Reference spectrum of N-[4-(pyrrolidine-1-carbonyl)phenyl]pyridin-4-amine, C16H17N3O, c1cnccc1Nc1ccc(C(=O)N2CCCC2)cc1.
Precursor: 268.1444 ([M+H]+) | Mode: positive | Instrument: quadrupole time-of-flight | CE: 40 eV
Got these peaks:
[168.0683, 2] C11H8N2+|[169.0769, 9] C11H9N2+|[170.0845, 55] C11H10N2+|[197.0716, 20] C12H9N2O+|[199.0876, 24] C12H11N2O+|[226.0974, 3] C13H12N3O+|[240.1135, 13] C14H14N3O+|[268.1449, 100] C16H18N3O+
CCS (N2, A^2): 173.2
